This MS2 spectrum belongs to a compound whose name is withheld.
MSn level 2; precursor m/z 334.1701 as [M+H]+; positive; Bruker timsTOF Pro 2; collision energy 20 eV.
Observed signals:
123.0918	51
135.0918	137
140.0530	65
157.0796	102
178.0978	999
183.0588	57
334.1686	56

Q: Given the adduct [M+H]+, what is the neutral mass? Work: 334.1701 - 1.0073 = 333.1628 Da.
Candidate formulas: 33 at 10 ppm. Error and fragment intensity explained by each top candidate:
C16H23N5OS +1.5 ppm, 100%
C13H24FN5O2S -2.0 ppm, 100%
C14H28N3O2PS -3.5 ppm, 100%
Tied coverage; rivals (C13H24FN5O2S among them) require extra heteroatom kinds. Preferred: C16H23N5OS, +1.5 ppm, RDBE 8.
Which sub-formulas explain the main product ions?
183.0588 C8H11N2OS+, loss of C8H13N3
178.0978 C9H12N3O+, loss of C7H12N2S
157.0796 C7H13N2S+, loss of C9H11N3O
140.0530 C7H10NS+, loss of C9H14N4O
135.0918 C8H11N2+, loss of C8H13N3OS
Everything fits CCC(NC(=O)NCc1cccnc1N(C)C)c1nc(C)cs1, a C16H23N5OS molecule.
